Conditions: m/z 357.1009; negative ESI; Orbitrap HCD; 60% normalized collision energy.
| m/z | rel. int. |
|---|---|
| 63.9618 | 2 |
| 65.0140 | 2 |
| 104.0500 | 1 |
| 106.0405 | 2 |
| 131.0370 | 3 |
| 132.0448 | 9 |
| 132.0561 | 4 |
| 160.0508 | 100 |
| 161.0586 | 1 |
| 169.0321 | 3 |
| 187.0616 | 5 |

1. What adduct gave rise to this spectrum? [M-H]-
2. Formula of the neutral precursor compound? C17H18N4O3S
3. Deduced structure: CCc1ccccc1S(=O)(=O)N1CCc2nc3cc[nH]n3c(=O)c2C1
